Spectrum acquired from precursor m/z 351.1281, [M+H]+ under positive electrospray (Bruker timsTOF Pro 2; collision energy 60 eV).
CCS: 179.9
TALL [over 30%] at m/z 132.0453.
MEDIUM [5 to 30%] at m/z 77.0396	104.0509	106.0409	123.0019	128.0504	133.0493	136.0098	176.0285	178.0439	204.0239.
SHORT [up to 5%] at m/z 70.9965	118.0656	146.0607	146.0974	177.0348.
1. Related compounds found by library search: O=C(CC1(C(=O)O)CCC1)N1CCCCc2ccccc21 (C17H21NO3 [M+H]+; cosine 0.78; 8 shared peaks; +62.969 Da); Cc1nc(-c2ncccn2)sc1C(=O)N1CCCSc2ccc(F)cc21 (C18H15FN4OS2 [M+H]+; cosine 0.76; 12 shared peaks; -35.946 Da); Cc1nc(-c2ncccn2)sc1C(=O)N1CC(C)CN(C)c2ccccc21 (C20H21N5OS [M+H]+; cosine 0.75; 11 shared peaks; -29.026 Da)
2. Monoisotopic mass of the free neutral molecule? 350.1201
3. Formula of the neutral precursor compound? C19H18N4OS
4. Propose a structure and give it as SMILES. Cc1nc(-c2ncccn2)sc1C(=O)N1CCCCc2ccccc21
